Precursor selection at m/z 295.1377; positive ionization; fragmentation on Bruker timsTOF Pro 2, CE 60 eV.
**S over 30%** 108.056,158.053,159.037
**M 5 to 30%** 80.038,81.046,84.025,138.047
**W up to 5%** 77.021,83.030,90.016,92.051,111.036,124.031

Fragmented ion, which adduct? [M+H]+
What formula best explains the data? C14H16F2N4O
Formula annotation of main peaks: 159.037 C6H5F2N2O+, 158.053 C6H6F2N3+
Any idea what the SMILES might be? CCN(C(=O)c1cc(C(F)F)n(C)n1)c1ncccc1C
